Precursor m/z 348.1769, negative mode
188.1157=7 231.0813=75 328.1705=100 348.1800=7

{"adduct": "[M-H]-", "candidate_formulas": "C15H28FN3O3S (+1.8 ppm), C18H27N3O2S (+5.1 ppm), C17H29ClFNO3 (+6.2 ppm), C12H24FN7O4 (-9.2 ppm); 36 CHNOPSFCl formulas within 10 ppm", "formula": "C15H28FN3O3S", "precursor_ion": "C15H27FN3O3S-", "fragments": "328.1705 C15H26N3O3S-, 231.0813 C9H15N2O3S-", "rdbe": "3", "smiles": "C1(NC(=O)N2CCCC(C)(F)C2)CCN(S(=O)(=O)CCC)CC1", "instrument": "Bruker timsTOF Pro 2", "collision_energy": "20 eV", "ccs": "183.7"}
